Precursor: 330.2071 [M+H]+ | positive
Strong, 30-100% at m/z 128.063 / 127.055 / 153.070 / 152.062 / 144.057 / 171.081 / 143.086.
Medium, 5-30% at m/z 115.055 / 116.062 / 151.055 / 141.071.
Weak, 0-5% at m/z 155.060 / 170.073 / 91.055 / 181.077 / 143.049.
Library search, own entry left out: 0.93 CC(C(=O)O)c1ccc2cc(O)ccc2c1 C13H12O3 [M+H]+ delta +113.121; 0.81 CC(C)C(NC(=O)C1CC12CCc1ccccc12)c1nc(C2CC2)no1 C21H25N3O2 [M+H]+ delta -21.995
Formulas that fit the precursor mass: C20H27NO3 (+2.2 ppm), C18H29F2NS (+2.9 ppm), C15H28ClN5O (+4.8 ppm), C17H31NO3S (-8.0 ppm), C15H25F2N5O (-8.8 ppm); 18 CHNOPSFCl formulas within 10 ppm
Give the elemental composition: C20H27NO3
Note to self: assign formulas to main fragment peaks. 153.070 C12H9+, 152.062 C12H8+, 144.057 C10H8O+, 128.063 C10H8+, 127.055 C10H7+
Proposed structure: CCC(CC)(CCO)NC(=O)C(C)Oc1cccc2ccccc12
Which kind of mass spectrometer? Bruker timsTOF Pro 2
CE: 60 eV
Collision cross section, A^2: 178.7
